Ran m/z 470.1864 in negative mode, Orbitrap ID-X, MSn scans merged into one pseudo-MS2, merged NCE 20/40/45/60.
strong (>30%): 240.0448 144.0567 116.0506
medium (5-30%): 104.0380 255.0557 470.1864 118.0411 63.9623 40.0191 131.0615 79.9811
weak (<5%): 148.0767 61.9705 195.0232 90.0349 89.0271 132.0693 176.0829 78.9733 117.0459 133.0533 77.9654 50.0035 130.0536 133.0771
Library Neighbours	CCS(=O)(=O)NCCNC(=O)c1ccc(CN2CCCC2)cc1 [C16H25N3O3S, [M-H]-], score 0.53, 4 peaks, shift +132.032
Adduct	[M-H]-
Formula	C23H29N5O4S
Precursor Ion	C23H28N5O4S-
Fragments	240.0448 C9H10N3O3S-, 144.0567 C8H6N3-, 116.0506 C8H6N-
Smiles	CCc1ccccc1NC(=O)C1CCCCN1S(=O)(=O)c1ccc2c(c1)nnn2CCOC
